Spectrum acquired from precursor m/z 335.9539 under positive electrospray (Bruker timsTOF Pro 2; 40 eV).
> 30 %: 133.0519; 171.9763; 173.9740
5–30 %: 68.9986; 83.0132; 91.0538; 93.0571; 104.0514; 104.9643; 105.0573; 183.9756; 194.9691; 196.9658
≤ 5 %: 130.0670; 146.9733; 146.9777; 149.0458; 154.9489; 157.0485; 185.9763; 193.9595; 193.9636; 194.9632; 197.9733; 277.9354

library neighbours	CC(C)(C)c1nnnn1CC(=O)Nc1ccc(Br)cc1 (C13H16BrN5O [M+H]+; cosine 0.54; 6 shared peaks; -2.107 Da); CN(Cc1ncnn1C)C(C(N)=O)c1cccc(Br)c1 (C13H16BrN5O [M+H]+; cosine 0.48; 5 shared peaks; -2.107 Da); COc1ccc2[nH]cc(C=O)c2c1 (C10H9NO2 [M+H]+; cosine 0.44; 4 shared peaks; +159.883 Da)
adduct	[M+H]+
formula	C10H10BrNO5S
precursor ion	C10H11BrNO5S+
fragments	171.9763 C6H7BrN+, 133.0519 C8H7NO+, 93.0571 C6H7N+
groups	carboxylic acid; amide; sulfone; benzene ring; aryl bromide
smiles	O=C(O)CS(=O)(=O)CC(=O)Nc1ccc(Br)cc1
